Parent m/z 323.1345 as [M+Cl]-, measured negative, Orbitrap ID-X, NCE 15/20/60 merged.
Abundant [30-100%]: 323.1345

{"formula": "C14H22F2N2O2"}
